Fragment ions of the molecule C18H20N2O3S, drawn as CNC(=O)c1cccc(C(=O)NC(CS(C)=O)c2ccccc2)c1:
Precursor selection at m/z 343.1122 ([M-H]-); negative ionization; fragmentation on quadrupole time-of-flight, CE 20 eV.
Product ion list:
176.072 <6%> = C10H10NO2-
177.067 <11%> = C9H9N2O2-
222.091 <2%> = C15H12NO-
264.091 <3%> = C16H12N2O2-
265.098 <3%> = C16H13N2O2-
279.114 <100%> = C17H15N2O2-
343.111 <9%> = C18H19N2O3S-
